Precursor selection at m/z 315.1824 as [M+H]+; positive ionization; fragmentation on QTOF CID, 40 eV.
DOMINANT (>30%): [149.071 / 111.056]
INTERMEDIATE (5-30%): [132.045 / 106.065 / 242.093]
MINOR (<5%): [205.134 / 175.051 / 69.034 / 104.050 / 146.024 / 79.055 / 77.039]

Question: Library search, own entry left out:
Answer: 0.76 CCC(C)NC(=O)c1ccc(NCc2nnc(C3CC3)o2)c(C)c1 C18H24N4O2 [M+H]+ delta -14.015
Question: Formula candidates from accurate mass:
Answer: C12H25F3N4S (-0.3 ppm), C9H24ClFN8O (+1.8 ppm), C17H22N4O2 (+2.7 ppm); 27 CHNOPSFCl formulas within 10 ppm
Question: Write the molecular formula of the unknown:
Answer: C17H22N4O2
Question: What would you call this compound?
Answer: N-tert-butyl-4-{[(5-cyclopropyl-1,3,4-oxadiazol-2-yl)methyl]amino}benzamide
Question: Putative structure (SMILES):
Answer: CC(C)(C)NC(=O)c1ccc(NCc2nnc(C3CC3)o2)cc1
